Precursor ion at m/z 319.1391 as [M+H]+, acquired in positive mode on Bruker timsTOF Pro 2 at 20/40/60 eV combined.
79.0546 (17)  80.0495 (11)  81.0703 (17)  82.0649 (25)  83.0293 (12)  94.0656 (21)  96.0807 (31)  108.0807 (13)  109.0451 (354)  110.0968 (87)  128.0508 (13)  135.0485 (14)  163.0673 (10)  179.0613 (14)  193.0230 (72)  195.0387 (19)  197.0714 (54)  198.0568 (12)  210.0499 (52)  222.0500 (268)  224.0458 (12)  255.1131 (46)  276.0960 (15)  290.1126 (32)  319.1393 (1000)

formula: C16H19FN4S
diagnostic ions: 109.0451 = fluorobenzyl
smiles: c1cc(F)ccc1Cc1nnc(N2CCC3(CCNC3)C2)s1
name: 2-{5-[(4-fluorophenyl)methyl]-1,3,4-thiadiazol-2-yl}-2,7-diazaspiro[4.4]nonane
